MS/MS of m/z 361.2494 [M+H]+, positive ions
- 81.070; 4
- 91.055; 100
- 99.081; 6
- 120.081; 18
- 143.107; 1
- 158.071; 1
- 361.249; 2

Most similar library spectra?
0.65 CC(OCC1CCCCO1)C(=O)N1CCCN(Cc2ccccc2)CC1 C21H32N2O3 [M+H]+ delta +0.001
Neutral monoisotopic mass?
360.2413
Formula:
C21H32N2O3
Which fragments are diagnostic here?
91.055 = benzyl/tropylium
RDBE:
7
What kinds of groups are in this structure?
amide; tertiary amine; benzene ring
What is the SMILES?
c1cccc(CN2CC(C)(CNC(=O)C(C)OCC3CCCCO3)C2)c1
Instrument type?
Bruker timsTOF Pro 2
CE:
40 eV
Collision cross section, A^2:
185.3
